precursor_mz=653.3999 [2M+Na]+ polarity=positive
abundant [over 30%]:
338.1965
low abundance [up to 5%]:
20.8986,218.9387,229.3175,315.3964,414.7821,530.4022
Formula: C17H25N5O
Instrument: Bruker timsTOF Pro 2
Collision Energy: 60 eV
Ccs: 261.4
